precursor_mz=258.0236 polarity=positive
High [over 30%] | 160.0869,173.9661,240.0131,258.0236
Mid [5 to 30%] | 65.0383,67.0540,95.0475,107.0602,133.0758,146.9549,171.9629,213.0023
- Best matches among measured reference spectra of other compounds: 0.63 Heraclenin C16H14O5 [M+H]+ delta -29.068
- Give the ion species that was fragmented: [M+H]+
- Formula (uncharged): C9H12BrN3O
- Major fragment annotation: 240.0131 C9H11BrN3+; 173.9661 C4H5BrN3+; 160.0869 C9H10N3+
- Candidate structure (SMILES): OC1(CNc2ncncc2Br)CCC1
- MS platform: Orbitrap ID-X
- Energy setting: stepped or merged NCE 20/30/60
